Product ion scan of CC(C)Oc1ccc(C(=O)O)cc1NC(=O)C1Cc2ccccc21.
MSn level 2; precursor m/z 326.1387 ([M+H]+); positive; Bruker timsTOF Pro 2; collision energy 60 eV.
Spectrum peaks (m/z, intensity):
77.0390:42[C6H5+] 80.0498:27 81.0339:19 91.0544:9[C7H7+] 92.0497:15[C6H6N+] 93.0336:10[C6H5O+] 96.0449:17 103.0546:100[C8H7+] 105.0704:13[C8H9+] 108.0448:26[C6H6NO+] 109.0287:20[C6H5O2+] 118.0292:16[C7H4NO+] 120.0451:12[C7H6NO+] 124.0396:22[C6H6NO2+] 136.0399:18[C7H6NO2+] 137.0238:21[C7H5O3+] 164.0346:50[C8H6NO3+] 165.0703:13 167.0738:11 210.0914:18[C14H12NO+]
Ion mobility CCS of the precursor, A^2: 178.4
